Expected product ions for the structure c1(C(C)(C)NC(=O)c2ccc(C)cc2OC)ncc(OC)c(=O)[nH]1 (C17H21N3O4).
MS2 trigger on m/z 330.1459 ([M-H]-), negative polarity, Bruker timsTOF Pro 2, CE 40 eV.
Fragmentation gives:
{"mz": [300.099,122.049,315.123,272.104,150.044,287.127,166.062,268.073],
 "height": [100,64,31,15,12,8,7,7]}
CCS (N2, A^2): 181.7
